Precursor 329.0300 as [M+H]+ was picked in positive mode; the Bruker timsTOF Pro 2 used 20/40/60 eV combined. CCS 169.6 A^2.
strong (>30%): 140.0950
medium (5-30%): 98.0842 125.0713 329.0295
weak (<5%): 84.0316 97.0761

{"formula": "C13H14BrFN2O2", "groups": "benzene ring, aryl fluoride, aryl bromide", "smiles": "CC(C)(C)c1nnc(COc2ccc(Br)cc2F)o1"}
